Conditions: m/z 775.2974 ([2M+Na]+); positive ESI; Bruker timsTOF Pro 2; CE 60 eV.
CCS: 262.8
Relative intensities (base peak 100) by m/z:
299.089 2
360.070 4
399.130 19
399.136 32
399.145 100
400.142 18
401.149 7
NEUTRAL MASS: 376.1535
FORMULA: C21H20N4O3
